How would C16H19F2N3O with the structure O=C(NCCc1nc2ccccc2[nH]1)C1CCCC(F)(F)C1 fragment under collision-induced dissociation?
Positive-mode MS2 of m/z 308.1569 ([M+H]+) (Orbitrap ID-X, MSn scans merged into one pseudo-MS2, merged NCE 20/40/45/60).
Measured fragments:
308.1572 49 C16H20F2N3O+
288.1512 3 C16H19FN3O+
162.1026 5 C9H12N3+
145.0758 100 C9H9N2+
133.0758 7 C8H9N2+
99.0602 6 C6H8F+
92.0493 13 C6H6N+
79.0539 2 C6H7+
65.0385 16 C5H5+
